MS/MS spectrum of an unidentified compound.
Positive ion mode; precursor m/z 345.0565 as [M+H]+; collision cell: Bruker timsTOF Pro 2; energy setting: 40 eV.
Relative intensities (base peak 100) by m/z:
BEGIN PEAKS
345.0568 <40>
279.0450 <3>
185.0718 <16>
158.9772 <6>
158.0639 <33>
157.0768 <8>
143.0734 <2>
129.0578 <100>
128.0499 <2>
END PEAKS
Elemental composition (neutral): C18H14Cl2N2O
Annotated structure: CN(Cc1ccc(Cl)cc1Cl)C(=O)c1ccc2ncccc2c1
